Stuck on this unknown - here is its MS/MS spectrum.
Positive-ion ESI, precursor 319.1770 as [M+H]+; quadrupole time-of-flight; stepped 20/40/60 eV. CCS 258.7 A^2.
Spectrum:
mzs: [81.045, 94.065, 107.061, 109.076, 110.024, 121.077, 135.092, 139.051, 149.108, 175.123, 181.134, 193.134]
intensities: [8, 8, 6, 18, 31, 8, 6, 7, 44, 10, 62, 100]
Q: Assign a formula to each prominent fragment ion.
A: 193.134 C11H17N2O+, 181.134 C10H17N2O+, 149.108 C9H13N2+, 110.024 C5H4NO2+, 109.076 C6H9N2+
Q: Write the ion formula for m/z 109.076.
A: C6H9N2+
Q: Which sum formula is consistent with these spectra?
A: C16H22N4O3
Q: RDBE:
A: 8
Q: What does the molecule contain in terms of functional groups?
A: amide; pyrazole
Q: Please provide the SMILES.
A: CCn1cc(C2OCCCC2CNC(=O)c2ncoc2C)cn1
